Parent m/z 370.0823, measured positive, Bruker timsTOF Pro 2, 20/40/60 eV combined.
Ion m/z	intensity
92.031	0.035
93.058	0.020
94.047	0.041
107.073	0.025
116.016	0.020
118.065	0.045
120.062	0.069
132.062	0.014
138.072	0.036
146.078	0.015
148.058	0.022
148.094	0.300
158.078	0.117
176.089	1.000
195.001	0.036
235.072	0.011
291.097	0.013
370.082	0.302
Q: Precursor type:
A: [M+H]+
Q: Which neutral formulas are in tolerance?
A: C9H18ClF2N3O8 (-0.1 ppm), C12H13FN7O4P (-0.1 ppm), C10H22ClF2N3O3S2 (-2.4 ppm), C11H17F2N5O3S2 (+2.5 ppm); 138 CHNOPSFCl formulas within 10 ppm
Q: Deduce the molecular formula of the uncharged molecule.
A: C11H17F2N5O3S2
Q: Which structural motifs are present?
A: amide; tertiary amine; sulfonamide; piperidine
Q: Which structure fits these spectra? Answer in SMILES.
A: CS(=O)(=O)Nc1nnc(NC(=O)C2CCN(CC(F)F)CC2)s1
